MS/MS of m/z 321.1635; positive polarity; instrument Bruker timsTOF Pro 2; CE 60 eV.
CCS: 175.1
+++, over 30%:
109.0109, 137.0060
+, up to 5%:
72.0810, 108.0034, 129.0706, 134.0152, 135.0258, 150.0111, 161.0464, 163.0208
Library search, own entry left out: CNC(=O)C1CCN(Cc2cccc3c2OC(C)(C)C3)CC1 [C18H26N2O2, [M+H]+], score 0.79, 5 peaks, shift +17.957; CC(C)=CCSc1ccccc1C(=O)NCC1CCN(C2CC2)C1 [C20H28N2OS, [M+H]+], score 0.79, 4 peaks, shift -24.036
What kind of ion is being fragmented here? [M+H]+
So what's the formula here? C17H24N2O2S
Degree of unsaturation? 7
Detected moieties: amide; thioether; benzene ring; prenyl
Name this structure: 2,2-dimethyl-3-({2-[(3-methylbut-2-en-1-yl)sulfanyl]phenyl}formamido)propanamide
Deduced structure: CC(C)=CCSc1ccccc1C(=O)NCC(C)(C)C(N)=O
